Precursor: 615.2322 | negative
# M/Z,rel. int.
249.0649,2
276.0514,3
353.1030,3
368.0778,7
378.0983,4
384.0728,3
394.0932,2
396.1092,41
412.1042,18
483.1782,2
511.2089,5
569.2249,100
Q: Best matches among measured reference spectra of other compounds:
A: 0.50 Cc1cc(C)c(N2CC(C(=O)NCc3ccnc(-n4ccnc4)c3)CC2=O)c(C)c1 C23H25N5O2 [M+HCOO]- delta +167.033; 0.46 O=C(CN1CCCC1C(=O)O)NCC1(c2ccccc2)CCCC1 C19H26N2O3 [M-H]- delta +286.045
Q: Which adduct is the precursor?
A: [M+HCOO]-
Q: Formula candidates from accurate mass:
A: C29H30N8O5 (+0.1 ppm), C18H41ClFN6O9P (-0.9 ppm), C45H30 (-1.3 ppm), C28H33F2N6O3P (+3.5 ppm), C25H44ClFN2O5S2 (-4.2 ppm); 263 CHNOPSFCl formulas within 5 ppm
Q: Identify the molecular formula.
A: C29H30N8O5
Q: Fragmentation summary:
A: 569.2249 C29H29N8O5-
Q: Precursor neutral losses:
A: CH2O2 (formic acid from the adduct) to 569.2249
Q: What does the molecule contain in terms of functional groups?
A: amide; tertiary amine; benzene ring; pyridine; morpholine; imidazole
Q: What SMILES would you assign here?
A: CCn1c(-c2nonc2N)nc2cnc(Oc3cccc(NC(=O)c4ccc(OCCN5CCOCC5)cc4)c3)cc21
Q: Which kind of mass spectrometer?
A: Orbitrap ID-X
Q: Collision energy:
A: NCE 15/20/60 merged
